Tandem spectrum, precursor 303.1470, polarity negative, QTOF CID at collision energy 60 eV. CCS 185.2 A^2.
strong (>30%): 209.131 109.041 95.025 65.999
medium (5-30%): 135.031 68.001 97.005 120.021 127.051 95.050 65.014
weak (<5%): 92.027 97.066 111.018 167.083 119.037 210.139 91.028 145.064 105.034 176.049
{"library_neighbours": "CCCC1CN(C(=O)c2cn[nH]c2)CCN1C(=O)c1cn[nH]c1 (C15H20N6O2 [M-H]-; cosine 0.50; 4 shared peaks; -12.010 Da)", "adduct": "[M-H]-", "formula": "C15H20N4O3", "fragments": "209.131 C11H17N2O2-, 135.031 C5H3N4O-, 109.041 C5H5N2O-, 95.025 C4H3N2O-, 68.001 C2N2O-", "groups": "pyrimidine", "smiles": "c1c(O)ncnc1-c1noc(C(CC)OC2CCCCC2)n1"}
